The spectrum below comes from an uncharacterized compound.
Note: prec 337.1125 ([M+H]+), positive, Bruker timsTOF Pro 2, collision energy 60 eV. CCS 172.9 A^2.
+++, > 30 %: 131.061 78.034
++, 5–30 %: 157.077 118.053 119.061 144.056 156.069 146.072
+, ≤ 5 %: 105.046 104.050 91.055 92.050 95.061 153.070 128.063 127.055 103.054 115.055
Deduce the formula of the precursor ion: C18H17N4OS+
Hallmark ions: 91.055 = benzyl/tropylium
Suggest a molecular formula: C18H16N4OS
Canonical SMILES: c1ccc(CCc2nnc(SCc3cnc4ccccn34)o2)cc1
